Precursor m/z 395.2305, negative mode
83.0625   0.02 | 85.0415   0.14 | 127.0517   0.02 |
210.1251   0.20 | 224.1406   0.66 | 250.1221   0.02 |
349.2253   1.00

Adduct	[M+HCOO]-
Formula	C18H30N4O3
Rdbe	6
Smiles	CCC(CC)c1cc(C(=O)NCCNC(=O)NC2CCCCC2)on1
Name	N-{2-[(cyclohexylcarbamoyl)amino]ethyl}-3-(pentan-3-yl)-1,2-oxazole-5-carboxamide
Instrument	Bruker timsTOF Pro 2
Collision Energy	stepped 20/40/60 eV
Ccs	204.6
